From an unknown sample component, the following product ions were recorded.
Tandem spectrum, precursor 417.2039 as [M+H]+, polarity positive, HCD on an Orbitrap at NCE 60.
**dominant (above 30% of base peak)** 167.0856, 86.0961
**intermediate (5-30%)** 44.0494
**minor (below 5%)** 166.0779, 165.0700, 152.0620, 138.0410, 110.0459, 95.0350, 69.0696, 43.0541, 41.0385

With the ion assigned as [M+H]+, the free molecule has mass 417.2039 - 1.0073 = 416.1966.
Mass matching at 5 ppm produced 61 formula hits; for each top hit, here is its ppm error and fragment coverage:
C14H26FN10O2P +1.1 ppm, 98%
C23H24N6O2 +1.3 ppm, 100%
C20H25FN6O3 -1.4 ppm, 100%
C23H32N2OS2 +2.4 ppm, 98%
C21H29N4O3P -2.7 ppm, 97%
Parsimony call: C23H24N6O2 (+1.3 ppm, RDBE 15) beats C20H25FN6O3, which covers the fragments equally but needs more heteroatom kinds.
Fragments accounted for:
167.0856 C13H11+, loss of C10H14N6O2
165.0700 C13H9+, loss of C10H16N6O2
152.0620 C12H8+, loss of C11H17N6O2
138.0410 C4H4N5O+, loss of C19H21NO
86.0961 C5H12N+, loss of C18H13N5O2
Suggested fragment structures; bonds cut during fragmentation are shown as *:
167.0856 *Cc1ccc(-c2ccccc2)cc1
165.0700 *Cc1ccc(-c2ccccc2)cc1
152.0620 *c1ccc(-c2ccccc2)cc1
138.0410 *c1nc(-c2ncn[nH]2)no1
Spectrum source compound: o1nc(-c2ncn[nH]2)nc1C(CC(C)C)NC(=O)Cc1ccc(-c2ccccc2)cc1, C23H24N6O2.
